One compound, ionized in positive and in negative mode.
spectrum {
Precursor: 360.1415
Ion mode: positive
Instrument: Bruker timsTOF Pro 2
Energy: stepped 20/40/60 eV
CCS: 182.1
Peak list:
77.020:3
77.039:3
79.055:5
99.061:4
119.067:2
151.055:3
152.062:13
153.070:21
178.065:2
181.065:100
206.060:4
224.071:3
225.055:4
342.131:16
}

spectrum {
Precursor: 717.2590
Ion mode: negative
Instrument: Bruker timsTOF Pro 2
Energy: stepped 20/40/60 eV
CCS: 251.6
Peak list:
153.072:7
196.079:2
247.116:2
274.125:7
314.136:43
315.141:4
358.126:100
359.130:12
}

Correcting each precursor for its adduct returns 359.1342 from 360.1415 as [M+H]+; 359.1331 from 717.2590 as [2M-H]-.
Formula	C20H19F2NO3
Fragments	from the [M+H]+ precursor, 342.131 C20H18F2NO2+, 206.060 C14H8NO+, 153.070 C12H9+, 152.062 C12H8+, 79.055 C6H7+
Smiles	CC1(C)C(CNC(=O)c2ccccc2-c2ccccc2C(=O)O)C1(F)F
